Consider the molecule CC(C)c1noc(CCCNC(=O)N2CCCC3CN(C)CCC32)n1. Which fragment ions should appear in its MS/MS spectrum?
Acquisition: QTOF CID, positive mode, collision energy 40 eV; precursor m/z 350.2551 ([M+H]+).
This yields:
181.1343/1.000 "C10H17N2O+"
155.1549/0.489 "C9H19N2+"
70.0652/0.200 "C4H8N+"
110.0968/0.134 "C7H12N+"
127.0869/0.130 "C6H11N2O+"
163.1235/0.122 "C10H15N2+"
124.1128/0.094 "C8H14N+"
196.1087/0.085 "C9H14N3O2+"
98.0602/0.074 "C5H8NO+"
124.0759/0.072 "C7H10NO+"
136.1123/0.065 "C9H14N+"
151.1237/0.057 "C9H15N2+"
96.0810/0.050 "C6H10N+"
122.0969/0.049 "C8H12N+"
179.1183/0.048 "C10H15N2O+"
108.0814/0.046 "C7H10N+"
95.0859/0.044 "C7H11+"
150.0921/0.044 "C9H12NO+"
112.1125/0.042 "C7H14N+"
138.0921/0.041 "C8H12NO+"
